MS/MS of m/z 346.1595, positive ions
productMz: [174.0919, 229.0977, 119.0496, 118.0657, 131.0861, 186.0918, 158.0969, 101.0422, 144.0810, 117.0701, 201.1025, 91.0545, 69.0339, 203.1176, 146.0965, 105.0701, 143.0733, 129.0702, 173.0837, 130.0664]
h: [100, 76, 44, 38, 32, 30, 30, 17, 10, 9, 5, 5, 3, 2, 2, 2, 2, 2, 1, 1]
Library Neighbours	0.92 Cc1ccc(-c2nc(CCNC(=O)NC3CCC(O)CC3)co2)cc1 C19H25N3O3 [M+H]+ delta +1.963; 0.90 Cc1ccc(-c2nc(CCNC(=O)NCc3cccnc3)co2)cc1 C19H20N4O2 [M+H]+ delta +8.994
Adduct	[M+H]+
Neutral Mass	345.1511
Formula	C18H23N3O2S
Fragments	229.0977 C13H13N2O2+; 174.0919 C11H12NO+; 118.0657 C8H8N+
Smiles	Cc1ccc(-c2nc(CCNC(=O)NC3CCSCC3)co2)cc1
Instrument	Bruker timsTOF Pro 2
Collision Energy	40 eV
Ccs	187.1
